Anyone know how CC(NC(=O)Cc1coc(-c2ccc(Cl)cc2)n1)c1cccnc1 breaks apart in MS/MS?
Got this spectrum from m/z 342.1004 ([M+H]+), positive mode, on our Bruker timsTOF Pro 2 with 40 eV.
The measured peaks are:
Peak m/z | 78.0342 | 106.0655 | 137.0156 | 164.0266 | 192.0213 | 220.0166
relative abundance | 8 | 100 | 17 | 8 | 9 | 15
CCS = 181.6
